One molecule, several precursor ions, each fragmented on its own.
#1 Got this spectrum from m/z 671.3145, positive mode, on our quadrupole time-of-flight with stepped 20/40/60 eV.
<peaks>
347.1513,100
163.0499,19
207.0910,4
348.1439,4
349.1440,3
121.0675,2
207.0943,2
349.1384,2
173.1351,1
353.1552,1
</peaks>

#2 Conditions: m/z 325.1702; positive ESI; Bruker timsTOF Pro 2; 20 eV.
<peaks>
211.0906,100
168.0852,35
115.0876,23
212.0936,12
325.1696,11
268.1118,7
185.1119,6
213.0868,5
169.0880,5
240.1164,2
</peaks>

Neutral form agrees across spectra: 324.1626 from 671.3145 as [2M+Na]+; 324.1629 from 325.1702 as [M+H]+.
Which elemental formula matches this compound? C15H24N4O2S
Annotate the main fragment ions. from the [2M+Na]+ precursor, 347.1513 C15H24N4NaO2S+
Output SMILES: CC(NC(=O)NCC(=O)NC1CC1)c1nc(C(C)(C)C)cs1
